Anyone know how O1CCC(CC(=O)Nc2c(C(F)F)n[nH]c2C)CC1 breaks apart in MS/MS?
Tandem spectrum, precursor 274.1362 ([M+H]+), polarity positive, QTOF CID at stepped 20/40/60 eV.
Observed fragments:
'79.055': 3 "C6H7+"; '81.070': 3 "C6H9+"; '83.050': 100 "C5H7O+"; '97.064': 4 "C6H9O+"; '127.076': 18 "C7H11O2+"; '128.062': 21 "C5H7FN3+"; '131.042': 8 "C5H5F2N2+"; '148.068': 73 "C5H8F2N3+"; '154.041': 10 "C6H5FN3O+"; '172.087': 4 "C10H10N3+"; '190.098': 40 "C10H12N3O+"; '234.124': 23 "C12H16N3O2+"
Collision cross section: 158.5
